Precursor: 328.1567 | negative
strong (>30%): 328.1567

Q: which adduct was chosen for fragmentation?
[M-H]-
Neutral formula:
C16H24FNO5
Instrument:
Orbitrap ID-X
Energy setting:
20% (normalized)
